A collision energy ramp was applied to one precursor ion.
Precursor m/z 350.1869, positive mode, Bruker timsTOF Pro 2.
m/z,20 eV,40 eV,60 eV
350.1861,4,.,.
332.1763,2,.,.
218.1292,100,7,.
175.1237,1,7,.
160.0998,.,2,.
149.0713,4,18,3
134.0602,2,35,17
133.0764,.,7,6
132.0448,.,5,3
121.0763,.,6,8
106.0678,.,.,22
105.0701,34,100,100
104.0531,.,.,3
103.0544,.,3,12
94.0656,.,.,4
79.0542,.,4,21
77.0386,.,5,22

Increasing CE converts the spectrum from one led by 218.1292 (C12H16N3O+) to one led by 105.0701 (C8H9+).
{"adduct": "[M+H]+", "fragments": "218.1292 C12H16N3O+, 134.0602 C8H8NO+, 105.0701 C8H9+, 103.0544 C8H7+, 79.0542 C6H7+, 77.0386 C6H5+", "formula": "C21H23N3O2", "smiles": "Cc1ccccc1CC(=O)Nc1c(C)cccc1-c1nc(C(C)C)no1"}
